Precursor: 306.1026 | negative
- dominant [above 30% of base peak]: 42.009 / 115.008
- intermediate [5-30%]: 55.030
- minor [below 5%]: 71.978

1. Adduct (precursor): [M-H]-
2. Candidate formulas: C13H17N5O2S (-1.4 ppm), C7H16F3N5O5 (-1.6 ppm), C7H20Cl2FN7O (+2.7 ppm), C13H14F5N3 (-3.0 ppm), C14H18N3O3P (+4.2 ppm); 20 CHNOPSFCl formulas within 5 ppm
3. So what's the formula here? C13H17N5O2S
4. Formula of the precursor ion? C13H16N5O2S-
5. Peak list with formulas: 115.008 C2H3N4S-
6. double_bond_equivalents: 8
7. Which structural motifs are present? amide; thioether; benzene ring
8. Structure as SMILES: CCOc1ccc(NC(=O)C(C)Sc2nnnn2C)cc1
9. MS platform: Orbitrap ID-X
10. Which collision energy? NCE 60%
